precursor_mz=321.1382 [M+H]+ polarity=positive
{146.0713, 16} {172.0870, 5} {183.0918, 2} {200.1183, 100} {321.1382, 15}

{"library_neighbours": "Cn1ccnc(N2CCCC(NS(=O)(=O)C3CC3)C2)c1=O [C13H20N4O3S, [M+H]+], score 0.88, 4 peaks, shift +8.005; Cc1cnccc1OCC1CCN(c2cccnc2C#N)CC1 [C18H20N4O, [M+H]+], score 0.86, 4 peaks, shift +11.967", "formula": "C15H20N4O2S", "fragments": "200.1183 C12H14N3+, 172.0870 C10H10N3+, 146.0713 C8H8N3+", "smiles": "Cc1ccc(C#N)c(N2CCCC(NS(=O)(=O)C3CC3)C2)n1", "name": "N-[1-(3-cyano-6-methylpyridin-2-yl)piperidin-3-yl]cyclopropanesulfonamide", "instrument": "Orbitrap ID-X", "collision_energy": "30% (normalized)"}
